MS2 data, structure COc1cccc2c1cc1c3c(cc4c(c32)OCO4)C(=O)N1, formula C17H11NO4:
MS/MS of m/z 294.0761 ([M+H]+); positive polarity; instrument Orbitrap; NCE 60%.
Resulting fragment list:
30-100%: 251.057 [C15H9NO3+], 279.053 [C16H9NO4+]. 5-30%: 221.047 [C14H7NO2+], 294.076 [C17H12NO4+]. 0-5%: 167.073, 193.052, 195.068, 223.062 [C14H9NO2+].
